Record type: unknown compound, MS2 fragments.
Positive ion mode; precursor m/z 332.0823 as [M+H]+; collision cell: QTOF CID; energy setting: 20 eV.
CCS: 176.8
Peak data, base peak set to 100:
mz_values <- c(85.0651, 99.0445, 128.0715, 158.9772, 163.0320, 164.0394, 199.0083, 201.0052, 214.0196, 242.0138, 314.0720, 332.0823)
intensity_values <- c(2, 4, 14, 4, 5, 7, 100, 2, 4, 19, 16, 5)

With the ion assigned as [M+H]+, the free molecule has mass 332.0823 - 1.0073 = 331.0750.
Formula: C15H19Cl2NO3, +2.5 ppm, RDBE 6 (one of 76 candidates at 10 ppm).
Annotated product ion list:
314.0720 C15H18Cl2NO2+, loss of water (H2O)
242.0138 C11H10Cl2NO+, loss of C4H10O2
214.0196 C10H10Cl2N+, loss of C5H10O3
199.0083 C10H9Cl2+, loss of C5H11NO3
164.0394 C10H9Cl+, loss of C5H11ClNO3
163.0320 C10H8Cl+, loss of C5H12ClNO3
158.9772 C7H5Cl2+, loss of C8H15NO3
128.0715 C6H10NO2+, loss of C9H10Cl2O
99.0445 C5H7O2+, loss of C10H13Cl2NO
Which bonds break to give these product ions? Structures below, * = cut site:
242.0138 *C(=O)NCC1CC1c1ccc(Cl)cc1Cl
214.0196 *NCC1CC1c1ccc(Cl)cc1Cl
199.0083 *CC1CC1c1ccc(Cl)cc1Cl
158.9772 *C(*)c1ccc(Cl)cc1Cl
Spectrum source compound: CC(C)(O)C(O)C(=O)NCC1CC1c1ccc(Cl)cc1Cl, C15H19Cl2NO3.
